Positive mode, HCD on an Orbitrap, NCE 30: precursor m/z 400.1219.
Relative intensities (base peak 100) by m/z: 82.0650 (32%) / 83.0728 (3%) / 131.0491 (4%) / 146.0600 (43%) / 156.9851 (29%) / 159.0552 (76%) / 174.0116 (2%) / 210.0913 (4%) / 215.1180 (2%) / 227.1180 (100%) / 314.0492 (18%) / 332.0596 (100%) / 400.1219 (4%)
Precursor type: [M+H]+
Neutral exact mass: 399.1150
State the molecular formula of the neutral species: C21H19ClFN3O2
Structure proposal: O=C(NCc1nn(C2CCCC2)c(=O)c2ccccc12)c1c(F)cccc1Cl
